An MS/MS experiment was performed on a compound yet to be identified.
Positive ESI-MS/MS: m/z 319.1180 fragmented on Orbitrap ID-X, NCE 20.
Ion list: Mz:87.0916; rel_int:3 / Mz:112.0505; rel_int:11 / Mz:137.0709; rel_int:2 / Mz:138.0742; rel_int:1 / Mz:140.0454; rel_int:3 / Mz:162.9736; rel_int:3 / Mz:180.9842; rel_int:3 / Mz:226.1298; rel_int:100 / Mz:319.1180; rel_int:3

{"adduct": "[M+H]+", "fragments": "226.1298 C9H16N5O2+; 140.0454 C5H6N3O2+; 112.0505 C4H6N3O+", "formula": "C10H18N6O4S", "rdbe": "5", "groups": "amide; sulfonamide; piperazine", "smiles": "O=c1n(C)cnn1CC(=O)N1CCN(S(=O)(=O)NC)CC1"}
